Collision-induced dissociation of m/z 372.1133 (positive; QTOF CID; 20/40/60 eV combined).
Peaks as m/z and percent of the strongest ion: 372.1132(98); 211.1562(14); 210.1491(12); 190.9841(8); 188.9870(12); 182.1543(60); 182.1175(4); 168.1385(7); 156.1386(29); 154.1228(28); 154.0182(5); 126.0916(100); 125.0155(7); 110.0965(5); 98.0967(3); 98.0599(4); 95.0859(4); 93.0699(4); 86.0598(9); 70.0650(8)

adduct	[M+H]+
formula	C18H23Cl2NO3
smiles	CC(Oc1cc(Cl)cc(Cl)c1)C(=O)N1CCC(C2CCOCC2)C1
